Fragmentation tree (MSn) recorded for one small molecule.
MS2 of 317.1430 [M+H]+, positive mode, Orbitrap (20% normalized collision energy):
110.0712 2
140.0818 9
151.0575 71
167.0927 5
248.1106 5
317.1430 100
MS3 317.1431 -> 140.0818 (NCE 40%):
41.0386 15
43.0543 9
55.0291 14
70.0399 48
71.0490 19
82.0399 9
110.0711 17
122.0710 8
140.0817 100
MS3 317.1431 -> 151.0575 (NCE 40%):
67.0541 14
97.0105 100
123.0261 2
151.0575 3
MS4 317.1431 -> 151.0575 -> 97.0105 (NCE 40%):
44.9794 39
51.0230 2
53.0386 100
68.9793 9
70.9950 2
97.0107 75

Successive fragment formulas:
C16H21N4OS+ -(C7H10N4O)-> C9H11S+ -(C4H6)-> C5H5S+
- Empirical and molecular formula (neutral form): C16H20N4OS
- SMILES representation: n1cnn(CC2CN(C(=O)C3(c4cccs4)CCCC3)C2)c1
